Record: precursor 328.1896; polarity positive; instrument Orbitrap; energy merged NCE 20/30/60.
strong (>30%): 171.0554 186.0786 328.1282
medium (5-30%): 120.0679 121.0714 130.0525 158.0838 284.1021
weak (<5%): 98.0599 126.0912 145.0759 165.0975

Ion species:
[M]+
What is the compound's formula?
C18H24N4O2
Any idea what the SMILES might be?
C(CCNC(=O)Nc1cn(CC)c2ccccc12)N1CCCC1=O
